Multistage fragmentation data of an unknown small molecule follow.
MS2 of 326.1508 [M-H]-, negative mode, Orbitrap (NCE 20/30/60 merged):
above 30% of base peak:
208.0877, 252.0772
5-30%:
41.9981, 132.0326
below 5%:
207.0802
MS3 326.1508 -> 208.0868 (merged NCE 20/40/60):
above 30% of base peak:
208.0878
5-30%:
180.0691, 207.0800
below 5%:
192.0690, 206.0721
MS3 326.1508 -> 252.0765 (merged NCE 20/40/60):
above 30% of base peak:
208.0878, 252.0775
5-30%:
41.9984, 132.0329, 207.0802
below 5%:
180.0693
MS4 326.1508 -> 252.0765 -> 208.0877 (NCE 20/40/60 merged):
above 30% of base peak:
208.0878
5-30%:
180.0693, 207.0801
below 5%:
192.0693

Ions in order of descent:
C18H20N3O3- -(C5H10O3)-> C13H10N3-
C18H20N3O3- -(C4H10O)-> C14H10N3O2- -(CO2)-> C13H10N3-
Write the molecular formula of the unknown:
C18H21N3O3
In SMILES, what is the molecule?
CC(C)(C)OC(=O)Nc1ccccc1NC(=O)c1ccc(N)cc1
